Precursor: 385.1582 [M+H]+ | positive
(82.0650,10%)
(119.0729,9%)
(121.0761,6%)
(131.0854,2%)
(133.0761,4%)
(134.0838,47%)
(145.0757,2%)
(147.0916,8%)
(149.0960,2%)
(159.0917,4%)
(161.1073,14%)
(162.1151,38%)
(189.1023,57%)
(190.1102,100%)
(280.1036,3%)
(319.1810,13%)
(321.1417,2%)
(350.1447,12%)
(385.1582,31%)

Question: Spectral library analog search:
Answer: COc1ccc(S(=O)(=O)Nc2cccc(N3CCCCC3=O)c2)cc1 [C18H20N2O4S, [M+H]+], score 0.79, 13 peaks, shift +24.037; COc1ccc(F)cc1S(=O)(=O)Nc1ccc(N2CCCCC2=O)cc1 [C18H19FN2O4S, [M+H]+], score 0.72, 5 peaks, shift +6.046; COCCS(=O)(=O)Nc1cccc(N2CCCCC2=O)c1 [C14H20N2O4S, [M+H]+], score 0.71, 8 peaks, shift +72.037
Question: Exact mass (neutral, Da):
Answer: 384.1508
Question: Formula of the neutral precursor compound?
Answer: C21H24N2O3S
Question: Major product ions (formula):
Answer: 190.1102 C11H14N2O+, 189.1023 C11H13N2O+, 162.1151 C10H14N2+, 161.1073 C10H13N2+, 134.0838 C8H10N2+
Question: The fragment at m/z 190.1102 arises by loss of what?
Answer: C10H11O2S
Question: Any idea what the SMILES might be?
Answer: C1CCCC(=O)N1c1cccc(NS(=O)(=O)c2ccc3c(c2)CCCC3)c1
Question: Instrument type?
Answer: Orbitrap ID-X
Question: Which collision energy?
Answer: 45% (normalized)
